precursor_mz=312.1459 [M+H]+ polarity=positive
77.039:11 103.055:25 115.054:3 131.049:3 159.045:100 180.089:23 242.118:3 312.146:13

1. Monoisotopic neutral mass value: 311.1382
2. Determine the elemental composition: C16H17N5O2
3. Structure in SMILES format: Cc1c(C(=O)N2CCCC(c3nnn[nH]3)C2)oc2ccccc12
4. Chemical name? 1-(3-methyl-1-benzofuran-2-carbonyl)-3-(1H-1,2,3,4-tetrazol-5-yl)piperidine
5. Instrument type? Bruker timsTOF Pro 2
6. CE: 20/40/60 eV combined
7. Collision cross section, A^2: 172.8
